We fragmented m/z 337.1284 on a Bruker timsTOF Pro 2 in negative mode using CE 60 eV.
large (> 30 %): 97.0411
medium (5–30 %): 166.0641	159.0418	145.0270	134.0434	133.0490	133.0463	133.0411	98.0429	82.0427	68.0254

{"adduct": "[M-H]-", "neutral_mass": "338.1354", "precursor_ion": "C16H16F3N4O-", "fragments": "159.0418 C8H6F3-; 145.0270 C7H4F3-; 133.0463 C9H6F-; 68.0254 C2H2N3-", "formula": "C16H17F3N4O", "rdbe": "9", "groups": "amide, benzene ring, trifluoromethyl", "smiles": "O=C(Cn1ccnn1)NC1CCCC1c1ccccc1C(F)(F)F"}
